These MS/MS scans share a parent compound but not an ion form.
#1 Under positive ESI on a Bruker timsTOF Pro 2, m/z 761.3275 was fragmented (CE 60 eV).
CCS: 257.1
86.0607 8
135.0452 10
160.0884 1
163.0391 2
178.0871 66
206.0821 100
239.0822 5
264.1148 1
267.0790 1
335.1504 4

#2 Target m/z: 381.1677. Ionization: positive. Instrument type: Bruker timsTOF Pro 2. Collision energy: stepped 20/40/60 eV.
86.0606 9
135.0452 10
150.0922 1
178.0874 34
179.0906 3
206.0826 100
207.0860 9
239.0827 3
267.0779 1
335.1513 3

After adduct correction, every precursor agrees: 380.1601 from 761.3275 as [2M+H]+, 380.1604 from 381.1677 as [M+H]+.
{"formula": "C19H20N6O3", "fragments": "from the [2M+H]+ precursor, 206.0821 C11H12NO3+; 178.0871 C10H12NO2+; 135.0452 C8H7O2+; 86.0607 C4H8NO+", "smiles": "Cc1nnnn1-c1cccc(NC(=O)c2ccccc2OCC(=O)N(C)C)c1"}
